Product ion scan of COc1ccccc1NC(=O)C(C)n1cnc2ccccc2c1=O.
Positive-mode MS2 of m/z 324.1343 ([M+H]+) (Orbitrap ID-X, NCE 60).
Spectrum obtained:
55.018:33[C3H3O+] 91.054:22[C7H7+] 103.054:22 104.049:31[C7H6N+] 105.070:63 118.065:56[C8H8N+] 119.073:30[C8H9N+] 120.044:234[C7H6NO+] 121.052:170[C7H7NO+] 124.075:40[C7H10NO+] 129.045:40[C8H5N2+] 130.029:42[C8H4NO+] 133.065:90[C9H9O+] 135.068:46[C8H9NO+] 135.080:98 146.060:28[C9H8NO+] 147.055:999[C8H7N2O+] 150.091:488[C9H12NO+] 161.071:29[C9H9N2O+] 173.071:27[C10H9N2O+]
